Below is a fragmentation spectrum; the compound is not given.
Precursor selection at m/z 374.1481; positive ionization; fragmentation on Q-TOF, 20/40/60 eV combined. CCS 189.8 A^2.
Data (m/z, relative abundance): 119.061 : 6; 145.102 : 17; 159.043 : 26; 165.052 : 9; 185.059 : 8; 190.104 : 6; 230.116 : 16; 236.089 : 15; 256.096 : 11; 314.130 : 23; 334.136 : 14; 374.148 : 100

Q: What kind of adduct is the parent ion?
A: [M+H]+
Q: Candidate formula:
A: C20H18F3N3O
Q: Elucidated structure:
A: N#Cc1ccc(NC(=O)N2CCCCC2c2cccc(C(F)(F)F)c2)cc1
Q: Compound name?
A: N-(4-cyanophenyl)-2-[3-(trifluoromethyl)phenyl]piperidine-1-carboxamide
